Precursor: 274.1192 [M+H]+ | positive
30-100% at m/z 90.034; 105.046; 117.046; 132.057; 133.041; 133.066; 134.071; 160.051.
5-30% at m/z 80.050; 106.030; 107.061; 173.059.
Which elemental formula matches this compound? C14H15N3O3. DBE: 9. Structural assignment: CCn1cc2ccc(NC(=O)C3(C(=O)O)CC3)cc2n1. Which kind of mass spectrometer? Bruker timsTOF Pro 2. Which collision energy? 60 eV. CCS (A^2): 165.4.
